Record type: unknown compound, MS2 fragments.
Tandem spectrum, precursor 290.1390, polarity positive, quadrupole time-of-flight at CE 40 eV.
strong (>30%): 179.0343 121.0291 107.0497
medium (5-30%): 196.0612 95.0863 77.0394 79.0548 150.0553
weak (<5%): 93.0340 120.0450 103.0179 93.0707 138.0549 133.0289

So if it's [M+H]+, the molecule itself is 290.1390 - 1.0073 = 289.1317 Da.
10 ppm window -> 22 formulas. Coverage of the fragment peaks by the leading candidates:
C16H19NO4 +1.1 ppm, 92%
C14H21F2NOS +1.8 ppm, 72%
C11H20ClN5O2 +4.0 ppm, 66%
Under C16H19NO4, m/z 121.0291 reads as C7H5O2+; under C14H21F2NOS it has no valid formula.
Best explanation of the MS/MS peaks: C16H19NO4 (+1.1 ppm, RDBE 8).
So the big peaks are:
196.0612 C9H10NO4+, loss of C7H10
179.0343 C9H7O4+, loss of C7H13N
121.0291 C7H5O2+, loss of C9H15NO2
107.0497 C7H7O+, loss of C9H13NO3
95.0863 C7H11+, loss of C9H9NO4
Cleavage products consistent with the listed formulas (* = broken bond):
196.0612 *NC(=O)c1ccc(OCC(=O)O)cc1
179.0343 *C(=O)c1ccc(OCC(=O)O)cc1
121.0291 *Oc1ccc(C(*)=O)cc1
107.0497 *COc1ccc(*)cc1
So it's CC1(NC(=O)c2ccc(OCC(=O)O)cc2)CC=CCC1, which fits C16H19NO4.
